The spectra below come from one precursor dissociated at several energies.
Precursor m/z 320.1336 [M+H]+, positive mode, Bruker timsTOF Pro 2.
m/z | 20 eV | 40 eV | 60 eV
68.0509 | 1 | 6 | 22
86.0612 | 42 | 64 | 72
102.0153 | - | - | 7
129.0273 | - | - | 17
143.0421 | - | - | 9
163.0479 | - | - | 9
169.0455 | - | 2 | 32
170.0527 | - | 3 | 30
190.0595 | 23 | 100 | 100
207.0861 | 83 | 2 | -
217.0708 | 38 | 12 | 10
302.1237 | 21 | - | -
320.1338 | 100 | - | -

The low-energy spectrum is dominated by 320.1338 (C12H17F3N5O2+), the high-energy spectrum by 190.0595 (C7H7F3N3+).
Question: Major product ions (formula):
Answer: 302.1237 C12H15F3N5O+, 217.0708 C10H9N4O2+, 207.0861 C7H10F3N4+, 190.0595 C7H7F3N3+, 170.0527 C7H6F2N3+, 86.0612 C4H8NO+, 68.0509 C4H6N+
Question: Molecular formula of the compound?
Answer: C12H16F3N5O2
Question: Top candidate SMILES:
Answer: C1(O)CNC(C(=O)NCCNc2nccc(C(F)(F)F)n2)C1
